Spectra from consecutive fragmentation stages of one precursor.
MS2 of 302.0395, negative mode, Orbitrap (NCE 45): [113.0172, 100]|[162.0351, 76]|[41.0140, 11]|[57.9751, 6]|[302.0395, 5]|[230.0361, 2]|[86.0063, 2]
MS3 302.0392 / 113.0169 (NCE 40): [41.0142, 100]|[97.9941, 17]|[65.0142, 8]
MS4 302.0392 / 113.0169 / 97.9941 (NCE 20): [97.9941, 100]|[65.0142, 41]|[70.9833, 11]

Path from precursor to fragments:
C14H9FN3O2S-, minus C10H4FNO2 gives C4H5N2S-, minus CH3 gives C3H2N2S-
Q: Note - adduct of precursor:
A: [M-H]-
Q: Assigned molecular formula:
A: C14H10FN3O2S
Q: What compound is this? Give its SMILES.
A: Cc1cnc(NC(=O)c2c[nH]c3c(F)cccc3c2=O)s1
